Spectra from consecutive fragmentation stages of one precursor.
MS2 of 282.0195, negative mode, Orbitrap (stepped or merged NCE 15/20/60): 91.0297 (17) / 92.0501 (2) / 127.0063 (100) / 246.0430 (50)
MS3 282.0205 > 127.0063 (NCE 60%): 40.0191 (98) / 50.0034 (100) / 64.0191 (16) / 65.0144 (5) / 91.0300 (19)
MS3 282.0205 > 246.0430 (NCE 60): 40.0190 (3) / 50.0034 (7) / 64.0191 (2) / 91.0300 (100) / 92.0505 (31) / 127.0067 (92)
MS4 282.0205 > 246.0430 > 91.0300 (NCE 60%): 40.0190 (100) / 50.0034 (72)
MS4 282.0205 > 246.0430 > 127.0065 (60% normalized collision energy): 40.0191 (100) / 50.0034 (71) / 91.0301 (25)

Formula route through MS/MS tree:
C12H10Cl2N3O- -(C7H6ClNO)-> C5H4ClN2-
C12H10Cl2N3O- -(ClH)-> C12H9ClN3O- -(C7H6ClNO)-> C5H3N2-
C12H10Cl2N3O- -(ClH)-> C12H9ClN3O- -(C7H5NO)-> C5H4ClN2-
ADDUCT	[M+Cl]-
FORMULA	C12H10ClN3O
NAME	Forchlorfenuron
SMILES	O=C(Nc1ccccc1)Nc1ccnc(Cl)c1
